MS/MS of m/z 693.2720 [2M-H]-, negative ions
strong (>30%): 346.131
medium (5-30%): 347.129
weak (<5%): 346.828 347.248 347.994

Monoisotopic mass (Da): 347.1382. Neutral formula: C19H17N5O2. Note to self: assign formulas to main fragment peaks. 346.131 C19H16N5O2-. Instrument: Bruker timsTOF Pro 2. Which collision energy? 20 eV.
